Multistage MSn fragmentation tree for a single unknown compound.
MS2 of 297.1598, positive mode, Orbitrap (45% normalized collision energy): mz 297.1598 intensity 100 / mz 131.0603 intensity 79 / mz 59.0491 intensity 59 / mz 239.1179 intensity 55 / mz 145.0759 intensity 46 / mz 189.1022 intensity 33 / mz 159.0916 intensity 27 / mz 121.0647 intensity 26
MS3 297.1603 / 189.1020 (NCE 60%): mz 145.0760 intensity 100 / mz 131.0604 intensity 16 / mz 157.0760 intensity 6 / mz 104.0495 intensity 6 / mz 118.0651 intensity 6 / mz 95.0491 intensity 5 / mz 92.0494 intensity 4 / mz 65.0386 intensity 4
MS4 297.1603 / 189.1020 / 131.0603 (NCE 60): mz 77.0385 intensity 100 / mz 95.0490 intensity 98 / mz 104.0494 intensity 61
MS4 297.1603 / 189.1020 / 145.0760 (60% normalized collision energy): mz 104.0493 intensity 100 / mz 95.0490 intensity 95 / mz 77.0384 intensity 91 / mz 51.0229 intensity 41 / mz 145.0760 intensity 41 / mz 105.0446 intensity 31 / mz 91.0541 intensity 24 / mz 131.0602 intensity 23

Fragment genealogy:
C18H21N2O2+, minus C7H8O gives C11H13N2O+, minus C3H6O gives C8H7N2+
C18H21N2O2+, minus C7H8O gives C11H13N2O+, minus C2H4O gives C9H9N2+
{"adduct": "[M+H]+", "formula": "C18H20N2O2", "smiles": "COCCn1c(Cc2ccc(OC)cc2)nc2ccccc21"}
